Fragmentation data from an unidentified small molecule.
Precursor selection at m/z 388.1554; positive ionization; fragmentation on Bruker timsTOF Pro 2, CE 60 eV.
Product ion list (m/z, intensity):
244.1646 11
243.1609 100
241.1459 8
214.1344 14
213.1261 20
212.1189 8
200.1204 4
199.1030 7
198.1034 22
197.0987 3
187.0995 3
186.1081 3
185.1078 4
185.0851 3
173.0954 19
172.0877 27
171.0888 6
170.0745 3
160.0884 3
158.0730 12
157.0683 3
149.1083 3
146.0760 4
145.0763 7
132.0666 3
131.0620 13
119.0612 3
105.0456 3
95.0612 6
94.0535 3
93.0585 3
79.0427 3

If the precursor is [M+H]+, then M = 388.1554 - 1.0073 = 387.1481 Da.
Elemental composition C17H21N7O2S (+1.0 ppm, RDBE 11), picked from 99 formulas within 10 ppm.
Formulas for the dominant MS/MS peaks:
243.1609 C14H19N4+, loss of C3H3N3O2S
241.1459 C14H17N4+, loss of C3H5N3O2S
214.1344 C13H16N3+, loss of C4H6N4O2S
212.1189 C13H14N3+, loss of C4H8N4O2S
198.1034 C12H12N3+, loss of C5H10N4O2S
185.1078 C12H13N2+, loss of C5H9N5O2S
172.0877 C10H10N3+, loss of C7H12N4O2S
145.0763 C9H9N2+, loss of C8H13N5O2S
95.0612 C5H7N2+, loss of C12H15N5O2S
Give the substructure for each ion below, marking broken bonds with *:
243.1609 *N1Cc2cnn(-c3ccncc3)c2CC(C)(C)C1
241.1459 *N1Cc2cnn(-c3ccncc3)c2CC(C)(C)C1
198.1034 *c1cnn(-c2ccncc2)c1CC(*)(C)C
172.0877 *Cc1cnn(-c2ccncc2)c1C*
Identified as Cn1nncc1S(=O)(=O)N1Cc2cnn(-c3ccncc3)c2CC(C)(C)C1 (molecular formula C17H21N7O2S).
